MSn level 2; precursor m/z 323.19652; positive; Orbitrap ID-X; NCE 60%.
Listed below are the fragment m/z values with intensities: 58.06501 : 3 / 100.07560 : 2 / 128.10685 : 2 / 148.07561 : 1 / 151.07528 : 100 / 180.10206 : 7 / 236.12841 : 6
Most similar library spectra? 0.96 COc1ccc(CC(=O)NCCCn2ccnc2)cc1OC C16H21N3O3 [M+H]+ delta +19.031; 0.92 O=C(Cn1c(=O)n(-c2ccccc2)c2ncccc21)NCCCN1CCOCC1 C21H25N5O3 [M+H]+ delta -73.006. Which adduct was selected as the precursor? [M+H]+. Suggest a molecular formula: C17H26N2O4. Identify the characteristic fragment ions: 100.07560 = methylene-morpholinium. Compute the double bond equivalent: 6. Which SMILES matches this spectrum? COc1ccc(CC(=O)NCCCN2CCOCC2)cc1OC.
